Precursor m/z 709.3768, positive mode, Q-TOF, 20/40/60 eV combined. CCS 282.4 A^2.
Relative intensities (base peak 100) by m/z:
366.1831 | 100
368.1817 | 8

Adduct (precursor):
[2M+Na]+
Molecular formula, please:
C16H29N3O3S
